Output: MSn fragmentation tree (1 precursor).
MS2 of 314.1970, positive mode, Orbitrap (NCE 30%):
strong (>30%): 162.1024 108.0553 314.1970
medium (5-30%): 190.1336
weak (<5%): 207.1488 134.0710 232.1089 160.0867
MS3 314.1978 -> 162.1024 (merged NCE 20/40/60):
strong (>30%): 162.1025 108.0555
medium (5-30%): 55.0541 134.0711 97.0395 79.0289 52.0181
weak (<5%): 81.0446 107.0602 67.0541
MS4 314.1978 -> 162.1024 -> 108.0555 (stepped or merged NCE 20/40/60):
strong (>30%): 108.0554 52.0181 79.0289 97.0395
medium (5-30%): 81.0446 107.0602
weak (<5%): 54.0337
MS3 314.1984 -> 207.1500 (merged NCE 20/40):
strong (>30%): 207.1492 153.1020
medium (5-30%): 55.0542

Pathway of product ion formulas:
C17H24N5O+ -(C8H12N2O)-> C9H12N3+ -(C4H6)-> C5H6N3+
C17H24N5O+ -(C5H5N3)-> C12H19N2O+
Precursor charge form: [M+H]+. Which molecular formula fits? C17H23N5O. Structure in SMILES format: CC(C)(C)c1ccc(OCC2CCN(c3cnccn3)C2)nn1. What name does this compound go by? 2-(3-{[(6-tert-butylpyridazin-3-yl)oxy]methyl}pyrrolidin-1-yl)pyrazine.
